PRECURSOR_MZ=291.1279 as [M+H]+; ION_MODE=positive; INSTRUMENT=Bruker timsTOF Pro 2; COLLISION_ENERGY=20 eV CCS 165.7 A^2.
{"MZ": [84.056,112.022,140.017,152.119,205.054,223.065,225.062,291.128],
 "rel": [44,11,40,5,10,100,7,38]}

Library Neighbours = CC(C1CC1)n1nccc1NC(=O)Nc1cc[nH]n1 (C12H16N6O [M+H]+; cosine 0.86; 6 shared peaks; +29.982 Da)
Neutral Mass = 290.1201
Candidate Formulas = C6H20ClFN8S (+0.7 ppm), C14H18N4OS (+1.7 ppm), C11H19FN4O2S (-2.2 ppm), C11H16F6N2 (-3.9 ppm), C10H18N4O6 (-6.9 ppm); 29 CHNOPSFCl formulas within 10 ppm
Formula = C14H18N4OS
Fragments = 223.065 C9H11N4OS+, 205.054 C9H9N4S+, 140.017 C6H6NOS+, 112.022 C5H6NS+, 84.056 C3H6N3+
Smiles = c1cnn(C2CCCC2)c1NC(=O)Cc1csc(C)n1
Name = N-(1-cyclopentyl-1H-pyrazol-5-yl)-2-(2-methyl-1,3-thiazol-4-yl)acetamide
